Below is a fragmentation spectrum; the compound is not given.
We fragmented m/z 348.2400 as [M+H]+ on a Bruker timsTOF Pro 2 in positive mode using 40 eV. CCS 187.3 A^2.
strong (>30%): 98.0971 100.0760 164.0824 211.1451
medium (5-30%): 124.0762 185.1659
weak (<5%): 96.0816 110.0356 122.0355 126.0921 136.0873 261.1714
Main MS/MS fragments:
211.1451 C11H19N2O2+; 185.1659 C10H21N2O+; 164.0824 C8H10N3O+; 100.0760 C5H10NO+; 98.0971 C6H12N+
The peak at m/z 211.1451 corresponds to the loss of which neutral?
C7H11N3
Elemental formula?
C18H29N5O2
How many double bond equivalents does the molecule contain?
7
Identify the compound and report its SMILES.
O=C(Nc1cnn(CC2CC2)c1)N1CCCC(CN2CCOCC2)C1
